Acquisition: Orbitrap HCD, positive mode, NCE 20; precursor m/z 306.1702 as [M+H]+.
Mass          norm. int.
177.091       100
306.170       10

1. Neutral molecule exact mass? 305.1627
2. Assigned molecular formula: C17H23NO4
3. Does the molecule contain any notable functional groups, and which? amide, benzene ring
4. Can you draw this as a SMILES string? CC(C)(C(=O)NC1CCOCC1)c1ccc2c(c1)OCCO2
